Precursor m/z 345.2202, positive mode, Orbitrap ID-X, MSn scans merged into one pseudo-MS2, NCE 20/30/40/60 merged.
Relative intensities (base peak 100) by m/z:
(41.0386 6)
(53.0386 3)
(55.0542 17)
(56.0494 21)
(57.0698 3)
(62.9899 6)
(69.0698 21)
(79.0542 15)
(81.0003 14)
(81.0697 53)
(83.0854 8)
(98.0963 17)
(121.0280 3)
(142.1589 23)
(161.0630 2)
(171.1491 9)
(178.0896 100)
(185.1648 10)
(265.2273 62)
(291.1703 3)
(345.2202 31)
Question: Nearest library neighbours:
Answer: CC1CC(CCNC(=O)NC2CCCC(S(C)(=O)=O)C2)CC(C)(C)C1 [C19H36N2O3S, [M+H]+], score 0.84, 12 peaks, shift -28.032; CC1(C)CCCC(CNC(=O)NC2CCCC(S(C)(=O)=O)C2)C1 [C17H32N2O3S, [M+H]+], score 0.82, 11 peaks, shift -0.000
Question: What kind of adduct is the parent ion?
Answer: [M+H]+
Question: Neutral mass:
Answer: 344.2134
Question: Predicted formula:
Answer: C17H32N2O3S
Question: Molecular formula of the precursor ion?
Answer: C17H33N2O3S+
Question: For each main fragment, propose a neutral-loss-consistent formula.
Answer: 265.2273 C16H29N2O+; 178.0896 C7H16NO2S+; 142.1589 C9H20N+; 98.0963 C6H12N+; 81.0697 C6H9+; 69.0698 C5H9+; 56.0494 C3H6N+; 55.0542 C4H7+
Question: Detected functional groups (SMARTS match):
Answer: sulfone, urea
Question: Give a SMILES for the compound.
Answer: CC1CCCCC1CCNC(=O)NC1CCCC(S(C)(=O)=O)C1
